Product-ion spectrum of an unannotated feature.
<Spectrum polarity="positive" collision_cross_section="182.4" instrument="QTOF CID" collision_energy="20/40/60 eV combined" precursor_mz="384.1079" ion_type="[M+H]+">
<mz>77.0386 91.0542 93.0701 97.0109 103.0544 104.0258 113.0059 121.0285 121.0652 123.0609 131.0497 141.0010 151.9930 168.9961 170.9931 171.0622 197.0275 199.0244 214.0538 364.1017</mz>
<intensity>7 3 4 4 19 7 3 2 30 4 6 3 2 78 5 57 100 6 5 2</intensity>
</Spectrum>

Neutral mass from [M+H]+: 384.1079 - 1.0073 = 383.1006 Da.
Accurate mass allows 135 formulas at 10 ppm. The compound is C18H19F2NO4S (+0.9 ppm, 9 rings plus double bonds).
Fragment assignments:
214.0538 C9H12NO3S+, loss of C9H8F2O
171.0622 C9H9F2O+, loss of C9H11NO3S
131.0497 C9H7O+, loss of C9H13F2NO3S
123.0609 C8H8F+, loss of C10H12FNO4S
121.0652 C8H9O+, loss of C10H11F2NO3S
104.0258 C7H4O+, loss of C11H16F2NO3S
103.0544 C8H7+, loss of C10H13F2NO4S
97.0109 C5H5S+, loss of C13H15F2NO4
77.0386 C6H5+, loss of C12H15F2NO4S; phenyl
Annotated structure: N-{1-[3-(difluoromethoxy)phenyl]ethyl}-2-(ethanesulfonyl)benzamide (C18H19F2NO4S), CCS(=O)(=O)c1ccccc1C(=O)NC(C)c1cccc(OC(F)F)c1
